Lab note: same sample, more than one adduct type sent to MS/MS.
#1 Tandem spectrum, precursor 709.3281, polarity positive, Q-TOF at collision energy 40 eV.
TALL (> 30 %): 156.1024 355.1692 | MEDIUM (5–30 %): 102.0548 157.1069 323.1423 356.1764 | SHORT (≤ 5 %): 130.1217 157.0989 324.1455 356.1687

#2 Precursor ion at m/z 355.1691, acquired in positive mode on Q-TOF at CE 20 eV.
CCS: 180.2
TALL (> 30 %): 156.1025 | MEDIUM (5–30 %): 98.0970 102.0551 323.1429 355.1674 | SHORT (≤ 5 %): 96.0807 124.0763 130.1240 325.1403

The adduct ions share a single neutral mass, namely 354.1604 from 709.3281 as [2M+H]+; 354.1618 from 355.1691 as [M+H]+.
Formula: C17H26N2O4S
Fragments: from the [M+H]+ precursor, 323.1429 C16H23N2O3S+; 156.1025 C8H14NO2+; 98.0970 C6H12N+
Smiles: CCS(=O)(=O)c1ccc(CNC(=O)N2CCCC(OC)CC2)cc1
Name: N-{[4-(ethanesulfonyl)phenyl]methyl}-4-methoxyazepane-1-carboxamide
